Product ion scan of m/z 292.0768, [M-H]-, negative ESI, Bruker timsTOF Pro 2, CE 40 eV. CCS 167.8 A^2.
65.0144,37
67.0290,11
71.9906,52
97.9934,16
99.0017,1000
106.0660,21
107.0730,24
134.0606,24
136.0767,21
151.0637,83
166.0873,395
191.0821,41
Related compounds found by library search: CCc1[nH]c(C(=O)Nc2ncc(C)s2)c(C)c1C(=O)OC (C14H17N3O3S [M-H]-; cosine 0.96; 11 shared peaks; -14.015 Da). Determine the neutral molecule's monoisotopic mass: 293.0834. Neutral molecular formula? C13H15N3O3S. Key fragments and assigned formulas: 191.0821 C10H11N2O2-; 166.0873 C9H12NO2-; 151.0637 C8H9NO2-; 99.0017 C3H3N2S-. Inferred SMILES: CCc1[nH]c(C(=O)Nc2nccs2)c(C)c1C(=O)OC.
